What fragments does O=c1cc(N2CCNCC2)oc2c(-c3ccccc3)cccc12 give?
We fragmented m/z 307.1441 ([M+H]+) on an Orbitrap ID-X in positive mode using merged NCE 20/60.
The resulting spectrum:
m/e            abundance %    annotation
307.145        100            C19H19N2O2+
264.102        7              C17H14NO2+
223.076        7              C15H11O2+
197.060        34             C13H9O2+
141.070        14
111.092        10
85.076         5              C4H9N2+
83.060         5              C4H7N2+
70.065         26             C4H8N+
68.049         20             C4H6N+
56.049         10             C3H6N+
42.034         8              C2H4N+
